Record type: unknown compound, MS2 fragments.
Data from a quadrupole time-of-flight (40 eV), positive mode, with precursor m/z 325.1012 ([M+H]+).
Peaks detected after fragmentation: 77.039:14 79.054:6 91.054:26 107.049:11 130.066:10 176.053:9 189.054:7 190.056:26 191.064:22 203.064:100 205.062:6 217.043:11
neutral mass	324.0932
precursor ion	C18H17N2O2S+
fragments	203.064 C11H11N2S+; 191.064 C10H11N2S+; 190.056 C10H10N2S+; 91.054 C7H7+; 77.039 C6H5+
diagnostic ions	91.054 = benzyl/tropylium; 77.039 = phenyl
formula	C18H16N2O2S
smiles	O=C(COc1ccccc1)Nc1ncc(Cc2ccccc2)s1
